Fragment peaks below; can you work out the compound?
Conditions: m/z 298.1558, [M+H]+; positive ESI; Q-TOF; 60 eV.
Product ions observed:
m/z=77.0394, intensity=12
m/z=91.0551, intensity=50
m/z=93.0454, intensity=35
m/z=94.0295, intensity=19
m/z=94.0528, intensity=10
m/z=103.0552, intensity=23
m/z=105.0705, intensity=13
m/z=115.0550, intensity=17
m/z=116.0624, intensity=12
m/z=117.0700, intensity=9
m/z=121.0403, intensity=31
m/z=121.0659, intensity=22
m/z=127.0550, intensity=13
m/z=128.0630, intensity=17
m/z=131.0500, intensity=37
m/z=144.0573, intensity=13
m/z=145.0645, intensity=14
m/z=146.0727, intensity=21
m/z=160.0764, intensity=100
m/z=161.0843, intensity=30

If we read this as [M+H]+, the neutral should be 298.1558 - 1.0073 = 297.1485 Da.
formula_candidates=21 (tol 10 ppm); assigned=C17H19N3O2; error=+2.7 ppm; rdbe=10
What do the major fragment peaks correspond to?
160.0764 C10H10NO+, loss of C7H10N2O
131.0500 C9H7O+, loss of C8H13N3O
121.0403 C6H5N2O+, loss of C11H15NO
93.0454 C5H5N2+, loss of C12H15NO2
91.0551 C7H7+, loss of C10H13N3O2; benzyl/tropylium
Substructures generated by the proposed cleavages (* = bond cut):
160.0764 *Oc1ccccc1C1CCCN1*
131.0500 *CC(*)c1ccccc1OC
121.0403 *C(=O)c1cncnc1C
93.0454 *c1cncnc1C
Thus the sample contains 5-[2-(2-methoxyphenyl)pyrrolidine-1-carbonyl]-4-methylpyrimidine (C17H19N3O2), drawn as C1CCC(c2ccccc2OC)N1C(=O)c1cncnc1C.
